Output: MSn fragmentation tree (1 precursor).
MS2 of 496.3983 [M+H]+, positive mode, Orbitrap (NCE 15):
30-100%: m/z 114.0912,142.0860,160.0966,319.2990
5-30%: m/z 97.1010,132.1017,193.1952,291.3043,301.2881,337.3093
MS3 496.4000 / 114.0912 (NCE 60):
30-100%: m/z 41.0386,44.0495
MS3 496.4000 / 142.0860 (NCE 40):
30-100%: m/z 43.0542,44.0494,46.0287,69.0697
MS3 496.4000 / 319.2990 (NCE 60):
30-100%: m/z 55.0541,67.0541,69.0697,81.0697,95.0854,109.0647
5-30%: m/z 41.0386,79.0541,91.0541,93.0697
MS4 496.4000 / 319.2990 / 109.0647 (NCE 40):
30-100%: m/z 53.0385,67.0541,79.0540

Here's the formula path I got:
C29H54NO5+, minus C23H42O4 gives C6H12NO+
C29H54NO5+, minus C22H42O3 gives C7H12NO2+
C29H54NO5+, minus C7H15NO4 gives C22H39O+, minus C15H30 gives C7H9O+
State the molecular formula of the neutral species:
C29H53NO5
Assigned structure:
CCCCCCCCCCCC(CC1OC(=O)C1CCCCCC)OC(=O)C(CC(C)C)NC=O
State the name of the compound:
orlistat
